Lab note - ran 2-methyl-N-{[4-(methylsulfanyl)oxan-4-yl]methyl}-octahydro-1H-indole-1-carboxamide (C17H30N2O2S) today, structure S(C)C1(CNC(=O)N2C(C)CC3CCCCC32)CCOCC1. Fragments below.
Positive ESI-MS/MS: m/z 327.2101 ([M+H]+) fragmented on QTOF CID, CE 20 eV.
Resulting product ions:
m/z (Th)	Intensity	Annotation
166.123	999	C10H16NO+
327.210	553	C17H31N2O2S+
279.207	292	C16H27N2O2+
183.150	130	C10H19N2O+
145.069	114	C7H13OS+
97.065	57	C6H9O+
123.117	45	C9H15+
140.144	31	C9H18N+
81.071	21	C6H9+
CCS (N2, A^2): 181.0
